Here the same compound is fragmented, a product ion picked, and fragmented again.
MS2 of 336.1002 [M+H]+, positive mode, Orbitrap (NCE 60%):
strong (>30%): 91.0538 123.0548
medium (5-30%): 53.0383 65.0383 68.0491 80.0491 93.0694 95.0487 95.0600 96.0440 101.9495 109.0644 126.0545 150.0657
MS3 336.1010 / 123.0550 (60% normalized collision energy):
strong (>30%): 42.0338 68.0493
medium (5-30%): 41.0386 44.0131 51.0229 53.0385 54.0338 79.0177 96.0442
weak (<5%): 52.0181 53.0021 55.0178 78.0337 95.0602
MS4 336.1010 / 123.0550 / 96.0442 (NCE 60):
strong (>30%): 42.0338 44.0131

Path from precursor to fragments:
C15H18N3O4S+, minus C9H11NO3S gives C6H7N2O+, minus CHN gives C5H6NO+
Chemical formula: C15H17N3O4S. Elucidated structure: COc1ccc(C)cc1S(=O)(=O)N1CCc2nc[nH]c(=O)c2C1.
